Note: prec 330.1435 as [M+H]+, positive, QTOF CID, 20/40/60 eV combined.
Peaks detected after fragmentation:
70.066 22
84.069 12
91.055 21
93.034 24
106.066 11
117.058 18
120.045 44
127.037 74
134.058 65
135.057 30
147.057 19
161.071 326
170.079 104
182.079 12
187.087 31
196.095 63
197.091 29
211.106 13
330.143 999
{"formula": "C15H18F3N3O2", "smiles": "FC(F)(F)COCCN1CCN(c2nc3ccccc3o2)CC1", "name": "2-{4-[2-(2,2,2-trifluoroethoxy)ethyl]piperazin-1-yl}-1,3-benzoxazole"}
